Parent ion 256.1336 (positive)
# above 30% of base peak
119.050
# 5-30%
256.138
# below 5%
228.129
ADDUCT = [M+H-H2O]+
CANDIDATE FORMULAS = C8H21ClFN5O2 (+0.4 ppm), C7H21FN5O3P (+1.0 ppm), C16H19NO3 (+1.4 ppm), C10H21F2NO5 (-6.9 ppm); 13 CHNOPSFCl formulas within 10 ppm
FORMULA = C16H19NO3
FRAGMENTS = 119.050 C8H7O+
GROUPS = carboxylic acid, amide, benzene ring, piperidine
SMILES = O=C(O)C1CC12CCN(C(=O)c1ccccc1C)CC2
INSTRUMENT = Bruker timsTOF Pro 2
COLLISION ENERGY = 20 eV
CCS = 152.3
